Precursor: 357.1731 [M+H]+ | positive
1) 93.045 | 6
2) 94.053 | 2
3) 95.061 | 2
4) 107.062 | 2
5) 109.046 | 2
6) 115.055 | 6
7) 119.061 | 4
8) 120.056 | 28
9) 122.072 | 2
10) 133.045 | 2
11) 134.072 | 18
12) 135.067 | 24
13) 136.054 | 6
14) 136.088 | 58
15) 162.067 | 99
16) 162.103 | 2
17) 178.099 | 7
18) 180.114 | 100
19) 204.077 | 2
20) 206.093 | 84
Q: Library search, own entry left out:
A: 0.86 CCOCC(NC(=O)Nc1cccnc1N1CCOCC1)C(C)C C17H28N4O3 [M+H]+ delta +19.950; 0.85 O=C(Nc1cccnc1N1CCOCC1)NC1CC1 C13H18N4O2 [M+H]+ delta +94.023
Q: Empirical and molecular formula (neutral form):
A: C19H21FN4O2
Q: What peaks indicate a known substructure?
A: 109.046 = fluorobenzyl
Q: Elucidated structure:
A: O=C(Nc1cccnc1N1CCOCC1)NC1CC1c1cccc(F)c1
Q: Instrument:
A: Bruker timsTOF Pro 2
Q: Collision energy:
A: 40 eV
Q: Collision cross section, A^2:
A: 179.1
